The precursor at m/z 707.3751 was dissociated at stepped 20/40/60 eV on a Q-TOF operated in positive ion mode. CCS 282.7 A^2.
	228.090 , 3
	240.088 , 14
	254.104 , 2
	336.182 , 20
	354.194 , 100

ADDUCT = [2M+H]+
FORMULA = C19H23N5O2
SMILES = O=c1[nH]c(NCC(O)C2CCCCC2)nc2c1cnn2-c1ccccc1
